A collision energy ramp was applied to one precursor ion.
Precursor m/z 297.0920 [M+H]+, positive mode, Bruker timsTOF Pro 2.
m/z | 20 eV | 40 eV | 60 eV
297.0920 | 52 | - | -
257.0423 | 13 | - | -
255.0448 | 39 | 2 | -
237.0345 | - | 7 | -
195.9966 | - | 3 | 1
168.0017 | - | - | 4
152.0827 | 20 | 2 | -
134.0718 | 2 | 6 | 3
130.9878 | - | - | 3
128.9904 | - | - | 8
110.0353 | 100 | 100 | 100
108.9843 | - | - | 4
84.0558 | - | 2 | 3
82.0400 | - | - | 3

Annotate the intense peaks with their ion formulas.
255.0448 C10H9ClFN4O+; 152.0827 C7H10N3O+; 110.0353 C4H4N3O+
Which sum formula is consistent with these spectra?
C13H14ClFN4O
Which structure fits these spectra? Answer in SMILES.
CC(C)n1ncc(C(=O)Nc2ccc(F)c(Cl)c2)c1N
